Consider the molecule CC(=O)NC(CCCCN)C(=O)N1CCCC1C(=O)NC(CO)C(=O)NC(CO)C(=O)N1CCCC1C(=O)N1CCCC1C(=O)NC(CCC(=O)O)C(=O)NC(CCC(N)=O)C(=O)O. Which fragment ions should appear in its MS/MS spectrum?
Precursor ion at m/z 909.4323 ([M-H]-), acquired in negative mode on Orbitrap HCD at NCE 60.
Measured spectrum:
170.0934:42 153.0665:100 128.0349:99[C5H6NO3-] 127.0508:48[C5H7N2O2-] 113.0716:69
